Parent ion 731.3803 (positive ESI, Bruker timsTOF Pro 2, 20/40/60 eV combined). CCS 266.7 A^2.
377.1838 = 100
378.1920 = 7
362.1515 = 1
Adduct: [2M+Na]+
Formula: C21H26N2O3
Fragments: 377.1838 C21H26N2NaO3+
